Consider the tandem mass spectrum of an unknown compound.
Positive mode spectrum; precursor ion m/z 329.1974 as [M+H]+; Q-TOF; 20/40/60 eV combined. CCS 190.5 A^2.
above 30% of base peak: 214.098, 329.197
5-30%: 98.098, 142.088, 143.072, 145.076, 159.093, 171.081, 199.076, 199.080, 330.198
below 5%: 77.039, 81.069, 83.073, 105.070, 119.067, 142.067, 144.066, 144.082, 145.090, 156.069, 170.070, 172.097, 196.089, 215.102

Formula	C18H24N4O2
Smiles	Cc1ccc(-n2cc(NC(=O)N3CCC(C)(O)CC3)cn2)c(C)c1
Name	N-[1-(2,4-dimethylphenyl)-1H-pyrazol-4-yl]-4-hydroxy-4-methylpiperidine-1-carboxamide
